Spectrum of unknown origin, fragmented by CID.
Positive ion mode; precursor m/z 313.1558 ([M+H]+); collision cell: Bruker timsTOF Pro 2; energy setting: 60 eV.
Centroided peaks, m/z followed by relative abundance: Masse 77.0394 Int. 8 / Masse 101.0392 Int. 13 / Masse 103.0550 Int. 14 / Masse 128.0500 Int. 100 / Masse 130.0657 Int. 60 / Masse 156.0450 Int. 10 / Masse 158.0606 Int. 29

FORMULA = C18H20N2O3
SMILES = O=C(c1cnc2ccccc2c1)N1CCOC2(CCCOC2)C1
